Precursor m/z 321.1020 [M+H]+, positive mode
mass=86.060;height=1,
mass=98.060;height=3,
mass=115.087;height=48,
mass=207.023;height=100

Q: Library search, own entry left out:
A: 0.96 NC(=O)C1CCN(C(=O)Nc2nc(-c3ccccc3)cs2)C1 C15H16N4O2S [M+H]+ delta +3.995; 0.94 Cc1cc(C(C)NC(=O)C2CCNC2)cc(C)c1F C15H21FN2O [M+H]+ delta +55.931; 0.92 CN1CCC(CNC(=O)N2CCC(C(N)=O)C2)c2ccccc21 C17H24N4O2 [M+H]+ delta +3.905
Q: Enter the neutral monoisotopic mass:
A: 320.0943
Q: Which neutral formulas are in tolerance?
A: C14H16N4O3S (+1.3 ppm), C12H18F5O2P (-5.4 ppm), C10H18ClN6O2P (+9.3 ppm); 72 CHNOPSFCl formulas within 10 ppm
Q: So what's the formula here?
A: C14H16N4O3S
Q: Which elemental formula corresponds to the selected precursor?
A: C14H17N4O3S+
Q: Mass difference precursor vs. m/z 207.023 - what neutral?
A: C5H10N2O
Q: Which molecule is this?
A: N1-(4-methoxy-1,3-benzothiazol-2-yl)pyrrolidine-1,3-dicarboxamide
Q: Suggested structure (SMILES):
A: COc1cccc2sc(NC(=O)N3CCC(C(N)=O)C3)nc12
Q: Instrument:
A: Bruker timsTOF Pro 2
Q: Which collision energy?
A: 20 eV
Q: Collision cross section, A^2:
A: 172.5
